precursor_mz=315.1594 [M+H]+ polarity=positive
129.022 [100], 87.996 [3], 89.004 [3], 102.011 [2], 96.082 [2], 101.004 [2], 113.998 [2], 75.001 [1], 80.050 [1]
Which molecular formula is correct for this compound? C14H23ClN4O2. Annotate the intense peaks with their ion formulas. 129.022 C5H6ClN2+. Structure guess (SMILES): CN(C)C(=O)CC1(O)CCCN(Cc2c(Cl)cnn2C)C1. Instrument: Bruker timsTOF Pro 2. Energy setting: 60 eV. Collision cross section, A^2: 170.3.
